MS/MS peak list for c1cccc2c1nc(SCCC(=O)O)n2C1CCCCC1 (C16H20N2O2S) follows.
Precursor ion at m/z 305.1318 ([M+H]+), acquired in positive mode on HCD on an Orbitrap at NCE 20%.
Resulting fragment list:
ProductMz             relative abundance %  assignment
=================================================================
142.0319              3
151.0323              6                     C7H7N2S+
170.0269              15
205.0429              3                     C10H9N2OS+
223.0535              38                    C10H11N2O2S+
305.1317              100                   C16H21N2O2S+
